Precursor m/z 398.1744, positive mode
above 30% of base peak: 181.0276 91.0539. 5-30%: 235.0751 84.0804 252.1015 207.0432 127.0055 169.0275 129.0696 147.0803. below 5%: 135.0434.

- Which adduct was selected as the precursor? [M+H]+
- Chemical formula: C21H24ClN5O
- Top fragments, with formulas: 252.1015 C11H15ClN5+, 235.0751 C11H12ClN4+, 207.0432 C9H8ClN4+, 181.0276 C7H6ClN4+, 169.0275 C6H6ClN4+, 129.0696 C10H9+, 91.0539 C7H7+, 84.0804 C5H10N+
- Neutral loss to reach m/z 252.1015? C10H10O
- Which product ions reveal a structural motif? 91.0539 = benzyl/tropylium; 84.0804 = tetrahydropyridinium (piperidine type)
- Elucidated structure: O=C(CCCc1ccccc1)NC1CCN(c2nnc3ccc(Cl)cn23)CC1
- Can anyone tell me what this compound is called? N-(1-{6-CHLORO-[1,2,4]TRIAZOLO[4,3-A]PYRIDIN-3-YL}PIPERIDIN-4-YL)-4-PHENYLBUTANAMIDE
- Which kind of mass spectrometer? Orbitrap ID-X
- CE: 60% (normalized)
